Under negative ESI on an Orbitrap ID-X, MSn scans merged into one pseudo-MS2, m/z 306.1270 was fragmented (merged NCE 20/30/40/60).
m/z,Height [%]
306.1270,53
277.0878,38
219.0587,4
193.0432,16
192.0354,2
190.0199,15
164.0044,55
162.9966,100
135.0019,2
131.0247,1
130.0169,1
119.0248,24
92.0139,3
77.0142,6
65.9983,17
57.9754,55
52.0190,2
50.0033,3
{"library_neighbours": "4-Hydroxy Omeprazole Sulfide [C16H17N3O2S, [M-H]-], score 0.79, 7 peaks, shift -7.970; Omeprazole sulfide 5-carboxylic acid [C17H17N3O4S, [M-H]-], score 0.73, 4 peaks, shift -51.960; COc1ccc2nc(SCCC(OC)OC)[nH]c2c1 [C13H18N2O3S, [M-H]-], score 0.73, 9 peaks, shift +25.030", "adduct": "[M-H]-", "formula": "C15H21N3O2S", "fragments": "277.0878 C13H15N3O2S-; 219.0587 C11H11N2OS-; 193.0432 C9H9N2OS-; 190.0199 C9H6N2OS-; 164.0044 C7H4N2OS-; 162.9966 C7H3N2OS-", "class": "Organoheterocyclic compounds > Benzimidazoles", "groups": "tertiary amine, thioether, benzene ring, morpholine, imidazole", "name": "Fabomotizole", "smiles": "CCOc1ccc2nc(SCCN3CCOCC3)[nH]c2c1"}
